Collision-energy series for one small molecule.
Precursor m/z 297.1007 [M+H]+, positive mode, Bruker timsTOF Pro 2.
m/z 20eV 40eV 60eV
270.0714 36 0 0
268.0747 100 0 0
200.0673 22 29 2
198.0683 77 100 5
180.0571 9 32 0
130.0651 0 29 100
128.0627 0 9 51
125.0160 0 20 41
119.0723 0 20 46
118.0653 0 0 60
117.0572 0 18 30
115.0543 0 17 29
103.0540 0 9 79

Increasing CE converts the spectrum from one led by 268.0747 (C13H15ClNO3+) to one led by 130.0651 (C9H8N+).
formula: C14H17ClN2O3
smiles: O=C(N1CCOC(c2cccc(Cl)c2)C1)C1(O)CNC1
name: 3-[2-(3-chlorophenyl)morpholine-4-carbonyl]azetidin-3-ol
